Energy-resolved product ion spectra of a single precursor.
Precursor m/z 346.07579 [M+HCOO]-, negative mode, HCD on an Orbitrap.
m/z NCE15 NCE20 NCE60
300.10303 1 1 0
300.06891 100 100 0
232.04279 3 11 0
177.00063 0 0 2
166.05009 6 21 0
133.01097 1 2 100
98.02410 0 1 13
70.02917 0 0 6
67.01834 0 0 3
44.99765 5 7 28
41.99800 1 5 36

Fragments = 300.06891 C16H14NO3S-, 232.04279 C12H10NO2S-, 166.05009 C8H8NO3-, 98.02410 C4H4NO2-, 41.99800 CNO-
Formula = C16H15NO3S
Smiles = CC(O)(CNC(=O)c1cc2ccccc2s1)c1ccco1
